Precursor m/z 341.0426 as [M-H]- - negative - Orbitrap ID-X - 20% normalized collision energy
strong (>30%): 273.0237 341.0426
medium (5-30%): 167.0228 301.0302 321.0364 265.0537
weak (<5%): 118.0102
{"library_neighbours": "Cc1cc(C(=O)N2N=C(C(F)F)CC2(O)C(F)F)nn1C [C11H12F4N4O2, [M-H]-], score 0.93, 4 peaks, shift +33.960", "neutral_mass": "342.0507", "formula": "C11H11ClF4N4O2", "fragments": "321.0364 C11H9ClF3N4O2-, 301.0302 C11H8ClF2N4O2-, 265.0537 C11H7F2N4O2-, 167.0228 C5H3F4N2-", "smiles": "Cc1c(Cl)c(C(=O)N2N=C(C(F)F)CC2(O)C(F)F)nn1C"}
